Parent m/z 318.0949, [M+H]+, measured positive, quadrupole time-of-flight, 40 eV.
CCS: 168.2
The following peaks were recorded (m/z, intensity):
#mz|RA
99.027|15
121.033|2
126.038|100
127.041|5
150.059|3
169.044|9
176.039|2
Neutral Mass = 317.0868
Formula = C12H19N3O3S2
Groups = sulfone, urea, thiazole
Smiles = CCc1cnc(CNC(=O)N2CCCS(=O)(=O)CC2)s1
